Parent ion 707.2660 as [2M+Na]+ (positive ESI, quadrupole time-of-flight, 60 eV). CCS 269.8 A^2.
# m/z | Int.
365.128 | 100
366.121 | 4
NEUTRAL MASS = 342.1380
FORMULA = C19H19FN2O3
RDBE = 11
